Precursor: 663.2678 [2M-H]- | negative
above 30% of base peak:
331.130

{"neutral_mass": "332.1372", "formula": "C17H20N2O5", "fragments": "331.130 C17H19N2O5-", "instrument": "Bruker timsTOF Pro 2", "collision_energy": "20 eV", "ccs": "252.1"}
